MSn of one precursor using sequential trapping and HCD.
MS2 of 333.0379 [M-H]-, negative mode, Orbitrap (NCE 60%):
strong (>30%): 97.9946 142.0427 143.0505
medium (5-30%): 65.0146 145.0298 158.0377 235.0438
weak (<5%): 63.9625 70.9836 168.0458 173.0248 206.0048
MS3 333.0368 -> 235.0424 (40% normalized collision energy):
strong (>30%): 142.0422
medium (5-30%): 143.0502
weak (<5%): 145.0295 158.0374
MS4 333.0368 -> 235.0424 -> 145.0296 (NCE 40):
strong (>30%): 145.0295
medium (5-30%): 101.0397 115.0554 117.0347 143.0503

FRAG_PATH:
C15H13N2O3S2- -(C3H2N2S)-> C12H11O3S-
Question: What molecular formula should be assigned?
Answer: C15H14N2O3S2
Question: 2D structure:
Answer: CCOc1ccc(S(=O)(=O)Nc2nccs2)c2ccccc12
Question: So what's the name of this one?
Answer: 4-ethoxy-N-(1,3-thiazol-2-yl)-1-naphthalenesulfonamide
